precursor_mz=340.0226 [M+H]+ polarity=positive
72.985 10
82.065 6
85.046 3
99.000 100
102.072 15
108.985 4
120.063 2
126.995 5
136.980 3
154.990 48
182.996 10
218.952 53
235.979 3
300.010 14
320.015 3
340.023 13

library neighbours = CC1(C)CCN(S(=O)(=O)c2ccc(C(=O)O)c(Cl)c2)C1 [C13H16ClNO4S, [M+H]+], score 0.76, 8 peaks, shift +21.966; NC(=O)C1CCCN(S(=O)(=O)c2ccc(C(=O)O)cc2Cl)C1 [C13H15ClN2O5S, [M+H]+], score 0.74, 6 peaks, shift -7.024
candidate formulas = C12H12ClF2NO4S (+2.8 ppm), C8H10F5N3O2S2 (+5.5 ppm), C16H4ClF2N5 (+8.8 ppm), C11H9F4N3OS2 (+8.9 ppm); 113 CHNOPSFCl formulas within 10 ppm
formula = C12H12ClF2NO4S
rdbe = 6
smiles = O=C(O)c1ccc(S(=O)(=O)NC2CCCC2(F)F)c(Cl)c1
name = 3-chloro-4-[(2,2-difluorocyclopentyl)sulfamoyl]benzoic acid
instrument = Bruker timsTOF Pro 2
collision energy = 20/40/60 eV combined
ccs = 167.0
